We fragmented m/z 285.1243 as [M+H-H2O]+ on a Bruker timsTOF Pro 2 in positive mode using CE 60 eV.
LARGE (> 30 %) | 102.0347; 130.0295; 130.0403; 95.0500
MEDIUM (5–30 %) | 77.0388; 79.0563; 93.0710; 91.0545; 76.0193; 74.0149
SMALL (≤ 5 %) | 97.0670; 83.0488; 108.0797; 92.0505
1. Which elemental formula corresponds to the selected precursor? C16H17N2O3+
2. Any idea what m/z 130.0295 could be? C8H4NO+
3. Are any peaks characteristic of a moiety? 77.0388 = phenyl
4. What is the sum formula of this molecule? C16H18N2O4
5. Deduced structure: C1COCCC1C(CNC(=O)c1ccc(C#N)cc1)C(=O)O
